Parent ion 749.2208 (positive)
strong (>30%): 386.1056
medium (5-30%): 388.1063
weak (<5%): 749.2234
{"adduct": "[2M+Na]+", "neutral_mass": "363.1154", "formula": "C19H17N5OS", "fragments": "386.1056 C19H17N5NaOS+", "instrument": "Bruker timsTOF Pro 2", "collision_energy": "20 eV", "ccs": "247.5"}
